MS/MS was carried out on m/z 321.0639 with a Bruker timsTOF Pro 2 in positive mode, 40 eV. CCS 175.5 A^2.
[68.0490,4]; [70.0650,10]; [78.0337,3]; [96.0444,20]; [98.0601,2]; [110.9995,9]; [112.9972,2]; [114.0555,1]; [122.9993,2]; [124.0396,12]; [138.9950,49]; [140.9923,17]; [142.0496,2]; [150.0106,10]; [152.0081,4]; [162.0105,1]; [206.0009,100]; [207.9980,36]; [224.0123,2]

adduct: [M+H]+
formula: C15H13ClN2O4
fragments: 206.0009 C10H5ClNO2+; 150.0106 C8H5ClN+; 124.0396 C6H6NO2+; 110.9995 C6H4Cl+; 96.0444 C5H6NO+; 78.0337 C5H4N+; 70.0650 C4H8N+; 68.0490 C4H6N+
smiles: O=C(O)C1CCN(C(=O)c2cc(-c3cccc(Cl)c3)on2)C1
